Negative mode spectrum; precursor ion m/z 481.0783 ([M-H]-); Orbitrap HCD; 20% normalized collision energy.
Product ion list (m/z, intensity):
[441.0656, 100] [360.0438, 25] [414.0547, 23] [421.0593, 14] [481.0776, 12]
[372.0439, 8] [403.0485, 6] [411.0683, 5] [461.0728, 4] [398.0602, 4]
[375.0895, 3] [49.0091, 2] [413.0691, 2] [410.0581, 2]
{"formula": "C23H14ClF3N6O", "fragments": "461.0728 C23H12ClF2N6O-, 441.0656 C23H11ClFN6O-, 421.0593 C23H10ClN6O-", "groups": "benzene ring, pyridine, pyrimidine, trifluoromethyl, aryl chloride", "name": "Seletalisib", "smiles": "[O-][n+]1cccc(-c2nc3c(Cl)cccc3cc2C(Nc2ncnc3cccnc23)C(F)(F)F)c1"}
